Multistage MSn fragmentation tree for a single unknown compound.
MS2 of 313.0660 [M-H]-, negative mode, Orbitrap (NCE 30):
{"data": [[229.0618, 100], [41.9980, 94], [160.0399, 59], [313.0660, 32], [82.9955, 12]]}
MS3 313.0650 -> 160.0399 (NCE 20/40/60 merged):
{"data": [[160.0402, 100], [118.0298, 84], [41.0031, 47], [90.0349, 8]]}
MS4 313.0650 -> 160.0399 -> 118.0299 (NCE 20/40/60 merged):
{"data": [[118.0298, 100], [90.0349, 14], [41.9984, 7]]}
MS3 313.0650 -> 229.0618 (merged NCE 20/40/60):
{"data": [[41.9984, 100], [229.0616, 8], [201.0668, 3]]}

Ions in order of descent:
C16H13N2O3S- -(C7H7NOS)-> C9H6NO2- -(C2H2O)-> C7H4NO-
C16H13N2O3S- -(C4H4S)-> C12H9N2O3-
Formula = C16H14N2O3S
Smiles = O=C(NCCNc1cc(=O)oc2ccccc12)c1cccs1
